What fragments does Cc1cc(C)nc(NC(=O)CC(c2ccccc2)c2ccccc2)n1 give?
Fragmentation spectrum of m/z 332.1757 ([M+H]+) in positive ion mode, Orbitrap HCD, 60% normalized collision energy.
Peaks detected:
strong (> 30 %) | 124.0867 / 167.0855
medium (5–30 %) | 195.0791 / 152.0617 / 165.0697
weak (≤ 5 %) | 125.0707 / 166.0774 / 107.0602 / 82.0649
